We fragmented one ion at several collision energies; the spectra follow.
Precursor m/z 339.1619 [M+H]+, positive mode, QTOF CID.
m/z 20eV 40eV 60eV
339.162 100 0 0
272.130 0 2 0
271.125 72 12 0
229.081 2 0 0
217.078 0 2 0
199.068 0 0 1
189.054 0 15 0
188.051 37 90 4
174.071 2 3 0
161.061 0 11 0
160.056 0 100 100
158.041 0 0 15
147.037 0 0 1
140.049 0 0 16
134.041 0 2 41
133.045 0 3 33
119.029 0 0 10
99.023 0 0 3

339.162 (C19H20FN4O+) dominates at low energy and 160.056 (C10H7FN+) at high energy.
Base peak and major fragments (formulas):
271.125 C16H16FN2O+; 188.051 C11H7FNO+; 160.056 C10H7FN+; 158.041 C10H5FN+; 140.049 C10H6N+
Top-ranked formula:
C19H19FN4O
Inferred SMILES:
Cc1cc(C(=O)N2CCCC(n3ccnc3)C2)c2ccc(F)cc2n1
